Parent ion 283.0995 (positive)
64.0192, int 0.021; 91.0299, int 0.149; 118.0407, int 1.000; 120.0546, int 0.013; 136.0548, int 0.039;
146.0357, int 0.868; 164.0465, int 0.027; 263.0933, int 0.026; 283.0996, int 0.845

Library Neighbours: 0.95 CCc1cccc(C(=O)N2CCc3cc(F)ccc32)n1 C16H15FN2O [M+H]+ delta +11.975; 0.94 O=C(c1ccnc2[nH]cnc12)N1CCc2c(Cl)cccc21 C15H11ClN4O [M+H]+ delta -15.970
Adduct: [M+H]+
Formula: C15H11FN4O
Fragments: 146.0357 C7H4N3O+, 136.0548 C8H7FN+
Groups: amide; benzene ring; pyridine; imidazole; aryl fluoride
Smiles: c1cc(C(=O)N2CCc3ccc(F)cc32)c2[nH]cnc2n1
Instrument: Bruker timsTOF Pro 2
Collision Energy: 20/40/60 eV combined
Ccs: 164.5
